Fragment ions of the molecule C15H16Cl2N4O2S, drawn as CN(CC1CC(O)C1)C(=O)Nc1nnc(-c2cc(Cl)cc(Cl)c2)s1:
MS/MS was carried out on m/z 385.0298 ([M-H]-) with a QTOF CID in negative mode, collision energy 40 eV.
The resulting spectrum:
112.0764:4[C6H10NO-] 114.0924:4[C6H12NO-] 138.0671:11 182.0936:100 184.9680:9 243.9494:3[C8H4Cl2N3S-] 341.0032:6[C13H11Cl2N4OS-] 385.0284:16[C15H15Cl2N4O2S-]
